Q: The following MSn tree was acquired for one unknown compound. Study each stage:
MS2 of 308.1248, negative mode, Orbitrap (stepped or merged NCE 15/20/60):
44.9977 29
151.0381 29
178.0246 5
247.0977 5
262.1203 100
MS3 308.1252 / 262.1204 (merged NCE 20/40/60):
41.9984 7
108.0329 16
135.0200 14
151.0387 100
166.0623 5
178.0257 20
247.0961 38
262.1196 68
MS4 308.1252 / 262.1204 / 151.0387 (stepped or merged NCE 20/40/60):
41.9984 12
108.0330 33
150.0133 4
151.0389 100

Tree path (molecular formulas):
C14H18N3O5-, minus CH2O2 gives C13H16N3O3-, minus C7H11O gives C6H5N3O2-
Which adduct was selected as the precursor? [M+HCOO]-. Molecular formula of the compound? C13H17N3O3. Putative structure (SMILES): COc1ncc(NC(=O)C2CC2(C)C)cc1C(N)=O.
